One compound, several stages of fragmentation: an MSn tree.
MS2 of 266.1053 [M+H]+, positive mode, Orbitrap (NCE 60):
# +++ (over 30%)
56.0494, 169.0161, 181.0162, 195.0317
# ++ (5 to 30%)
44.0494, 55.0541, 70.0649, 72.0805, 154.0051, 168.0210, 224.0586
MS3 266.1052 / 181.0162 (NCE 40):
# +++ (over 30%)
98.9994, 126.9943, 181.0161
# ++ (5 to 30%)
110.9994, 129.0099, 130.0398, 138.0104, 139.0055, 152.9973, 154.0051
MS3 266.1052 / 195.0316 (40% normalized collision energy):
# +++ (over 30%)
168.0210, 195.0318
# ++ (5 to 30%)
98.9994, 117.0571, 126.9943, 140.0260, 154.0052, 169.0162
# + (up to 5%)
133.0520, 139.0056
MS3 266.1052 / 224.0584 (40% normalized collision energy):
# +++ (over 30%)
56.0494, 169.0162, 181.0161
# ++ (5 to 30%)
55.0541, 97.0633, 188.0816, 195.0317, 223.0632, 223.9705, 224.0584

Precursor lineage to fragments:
C13H17ClN3O+, minus C5H11N gives C8H6ClN2O+
C13H17ClN3O+, minus C4H9N gives C9H8ClN2O+
C13H17ClN3O+, minus C3H6 gives C10H11ClN3O+
1. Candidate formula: C13H16ClN3O
2. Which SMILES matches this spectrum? CC1CCN(c2nc3cc(Cl)ccc3o2)CCN1
